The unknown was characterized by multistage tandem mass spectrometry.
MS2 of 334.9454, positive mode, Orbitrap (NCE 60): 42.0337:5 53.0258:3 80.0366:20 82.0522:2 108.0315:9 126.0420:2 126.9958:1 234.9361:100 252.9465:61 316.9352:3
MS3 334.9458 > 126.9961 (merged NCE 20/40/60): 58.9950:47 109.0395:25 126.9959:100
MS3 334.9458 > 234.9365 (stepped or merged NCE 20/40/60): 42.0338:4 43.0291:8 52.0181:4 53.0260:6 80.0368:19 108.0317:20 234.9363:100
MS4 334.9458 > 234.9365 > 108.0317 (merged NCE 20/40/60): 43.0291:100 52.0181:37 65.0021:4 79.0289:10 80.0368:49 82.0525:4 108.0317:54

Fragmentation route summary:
C8H8IN4OS+ -(C4H5IN2)-> C4H3N2OS+
C8H8IN4OS+ -(C3H4N2S)-> C5H4IN2O+ -(I)-> C5H4N2O+
ADDUCT	[M+H]+
FORMULA	C8H7IN4OS
SMILES	c1(I)cn(C)nc1C(=O)Nc1nccs1
NAME	4-iodo-1-methyl-N-(1,3-thiazol-2-yl)-1H-pyrazole-3-carboxamide
